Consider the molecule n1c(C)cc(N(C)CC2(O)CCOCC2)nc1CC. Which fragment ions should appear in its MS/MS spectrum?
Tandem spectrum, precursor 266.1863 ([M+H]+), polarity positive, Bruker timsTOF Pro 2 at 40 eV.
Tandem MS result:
+++ >30%: 150.1031 [C8H12N3+] 152.1188 [C8H14N3+] 165.1265 266.1868 [C14H24N3O2+] | ++ 5-30%: 97.0765 121.0765 [C7H9N2+] 122.0844 [C7H10N2+] 248.1763 [C14H22N3O+] | + <5%: 84.0451 [C4H6NO+] 207.1496 [C12H19N2O+] 208.1456 [C11H18N3O+] 218.1658 [C13H20N3+]
